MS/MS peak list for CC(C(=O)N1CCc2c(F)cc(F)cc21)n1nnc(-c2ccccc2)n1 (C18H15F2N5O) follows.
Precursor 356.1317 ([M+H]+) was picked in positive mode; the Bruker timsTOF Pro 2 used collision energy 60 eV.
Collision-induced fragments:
m/z 182.0785/1.00 C10H10F2N+,153.0397/0.74 C8H5F2N+,166.0473/0.63 C9H6F2N+,154.0466/0.56 C8H6F2N+,127.0360/0.37 C7H5F2+,167.0545/0.37 C9H7F2N+,142.0468/0.28 C7H6F2N+,162.0721/0.19,180.0629/0.16 C10H8F2N+,155.0542/0.15 C8H7F2N+,156.0628/0.12 C8H8F2N+,164.0313/0.12 C9H4F2N+,115.0546/0.10,101.0389/0.08 C8H5+,104.0501/0.07,161.0638/0.05.
CCS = 187.2
